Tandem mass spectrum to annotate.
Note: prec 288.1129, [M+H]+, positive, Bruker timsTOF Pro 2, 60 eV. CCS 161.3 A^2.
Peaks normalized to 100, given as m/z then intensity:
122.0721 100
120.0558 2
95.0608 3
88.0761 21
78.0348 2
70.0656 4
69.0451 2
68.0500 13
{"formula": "C10H17N5O3S", "groups": "sulfonamide, morpholine", "smiles": "O=S(=O)(NC1CCCn2ncnc21)N1CCOCC1", "name": "N-{5H,6H,7H,8H-[1,2,4]triazolo[1,5-a]pyridin-8-yl}morpholine-4-sulfonamide"}
